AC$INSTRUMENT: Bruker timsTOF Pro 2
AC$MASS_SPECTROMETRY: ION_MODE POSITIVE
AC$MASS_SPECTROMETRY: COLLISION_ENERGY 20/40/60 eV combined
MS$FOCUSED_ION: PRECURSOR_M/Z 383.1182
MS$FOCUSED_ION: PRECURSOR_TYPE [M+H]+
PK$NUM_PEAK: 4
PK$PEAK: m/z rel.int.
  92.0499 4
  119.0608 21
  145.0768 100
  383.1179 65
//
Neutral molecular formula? C19H18N4O3S
Looking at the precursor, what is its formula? C19H19N4O3S+
Interpreted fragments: 145.0768 C9H9N2+; 119.0608 C7H7N2+
Which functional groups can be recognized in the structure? ester, pyridine, thiophene, imidazole, pyrimidine
Best-matching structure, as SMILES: CCOC(=O)c1sc2ncn(Cc3cn4cccc(C)c4n3)c(=O)c2c1C
